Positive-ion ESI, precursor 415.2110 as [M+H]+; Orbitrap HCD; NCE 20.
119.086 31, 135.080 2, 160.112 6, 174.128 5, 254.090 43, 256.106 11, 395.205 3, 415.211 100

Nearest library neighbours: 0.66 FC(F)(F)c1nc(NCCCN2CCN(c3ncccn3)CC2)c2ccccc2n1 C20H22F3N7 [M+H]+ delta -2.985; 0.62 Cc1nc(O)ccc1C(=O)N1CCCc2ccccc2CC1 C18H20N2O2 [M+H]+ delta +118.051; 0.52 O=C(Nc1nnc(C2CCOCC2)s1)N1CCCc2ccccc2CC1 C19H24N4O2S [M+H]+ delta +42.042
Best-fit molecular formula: C23H25F3N4
Elucidated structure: C1CC(c2ccccc2)CCN1Cc1ccn2c(CC3CC3)nnc2c1C(F)(F)F
